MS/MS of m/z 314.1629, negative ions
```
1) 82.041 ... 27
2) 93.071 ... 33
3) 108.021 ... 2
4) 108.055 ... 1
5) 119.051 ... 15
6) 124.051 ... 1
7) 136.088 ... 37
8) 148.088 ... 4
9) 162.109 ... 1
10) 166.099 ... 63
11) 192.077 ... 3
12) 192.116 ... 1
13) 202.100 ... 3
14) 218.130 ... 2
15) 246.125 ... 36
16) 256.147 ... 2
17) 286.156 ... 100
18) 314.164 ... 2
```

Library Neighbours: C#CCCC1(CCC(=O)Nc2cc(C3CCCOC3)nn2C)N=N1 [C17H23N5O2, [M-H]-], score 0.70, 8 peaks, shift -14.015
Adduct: [M-H]-
Neutral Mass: 315.1695
Formula: C16H21N5O2
Rdbe: 9
Smiles: C#CCCC1(CCC(=O)Nc2ccnn2CC2CCOC2)N=N1
Name: 3-[3-(but-3-yn-1-yl)-3H-diazirin-3-yl]-N-{1-[(oxolan-3-yl)methyl]-1H-pyrazol-5-yl}propanamide
Instrument: Bruker timsTOF Pro 2
Collision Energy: 20 eV
Ccs: 176.9
